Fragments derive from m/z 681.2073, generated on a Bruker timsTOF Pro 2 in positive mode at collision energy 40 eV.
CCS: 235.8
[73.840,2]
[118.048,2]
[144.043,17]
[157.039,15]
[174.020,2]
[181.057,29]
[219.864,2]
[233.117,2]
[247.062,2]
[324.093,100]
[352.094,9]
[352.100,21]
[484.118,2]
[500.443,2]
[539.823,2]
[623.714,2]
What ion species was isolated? [2M+Na]+. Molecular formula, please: C13H14F3N5O2. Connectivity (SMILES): CN(CC(O)C(F)(F)F)C(=O)Cn1nnc(-c2ccccc2)n1. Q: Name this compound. N-methyl-2-(5-phenyl-2H-1,2,3,4-tetrazol-2-yl)-N-(3,3,3-trifluoro-2-hydroxypropyl)acetamide.
